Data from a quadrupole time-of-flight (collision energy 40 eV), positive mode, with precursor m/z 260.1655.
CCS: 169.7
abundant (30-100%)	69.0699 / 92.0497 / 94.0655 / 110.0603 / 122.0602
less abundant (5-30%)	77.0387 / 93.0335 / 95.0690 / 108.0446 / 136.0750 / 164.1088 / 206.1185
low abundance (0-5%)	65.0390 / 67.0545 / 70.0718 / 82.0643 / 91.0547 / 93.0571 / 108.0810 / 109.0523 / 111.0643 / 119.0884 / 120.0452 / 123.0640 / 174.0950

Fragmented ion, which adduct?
[M+H]+
What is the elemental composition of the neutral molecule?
C16H21NO2
Connectivity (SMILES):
O=C(Nc1ccc(OCC2CC2)cc1)C1CCCC1
